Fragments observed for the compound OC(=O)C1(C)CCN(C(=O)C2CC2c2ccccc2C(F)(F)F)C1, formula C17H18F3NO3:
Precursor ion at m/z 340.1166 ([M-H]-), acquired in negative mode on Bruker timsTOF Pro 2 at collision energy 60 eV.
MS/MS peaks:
{"peak_list": [[125.040,82,"C10H5-"],[135.040,5],[140.051,13,"C10H6N-"],[145.027,100,"C7H4F3-"],[168.045,26],[181.057,6],[200.055,5],[208.114,4]]}
